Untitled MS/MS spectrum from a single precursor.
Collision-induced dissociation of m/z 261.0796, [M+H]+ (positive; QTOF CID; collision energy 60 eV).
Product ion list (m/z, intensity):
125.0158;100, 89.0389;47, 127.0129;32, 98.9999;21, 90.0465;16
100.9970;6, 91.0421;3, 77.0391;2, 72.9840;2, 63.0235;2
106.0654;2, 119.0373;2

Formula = C14H13ClN2O
Smiles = NC(=O)c1ccc(NCc2ccc(Cl)cc2)cc1
